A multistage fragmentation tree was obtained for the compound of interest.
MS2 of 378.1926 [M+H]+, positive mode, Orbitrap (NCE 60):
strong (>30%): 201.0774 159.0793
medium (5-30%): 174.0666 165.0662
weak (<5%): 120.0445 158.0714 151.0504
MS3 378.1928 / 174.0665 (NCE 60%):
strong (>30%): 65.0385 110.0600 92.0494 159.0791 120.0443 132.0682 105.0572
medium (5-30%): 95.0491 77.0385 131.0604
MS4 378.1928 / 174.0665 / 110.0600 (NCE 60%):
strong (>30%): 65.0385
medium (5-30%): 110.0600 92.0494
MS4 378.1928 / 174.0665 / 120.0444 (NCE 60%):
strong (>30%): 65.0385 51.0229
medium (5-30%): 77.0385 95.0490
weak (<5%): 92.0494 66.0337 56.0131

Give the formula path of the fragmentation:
C21H24N5O2+, minus C12H16N2O gives C9H8N3O+, minus C3N2 gives C6H8NO+
C21H24N5O2+, minus C12H16N2O gives C9H8N3O+, minus C2H2N2 gives C7H6NO+
Give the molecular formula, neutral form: C21H23N5O2. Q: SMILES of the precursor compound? CC1CN(C(=O)NCc2ccc(-n3ccnc3)nc2)CC(c2ccccc2)O1.
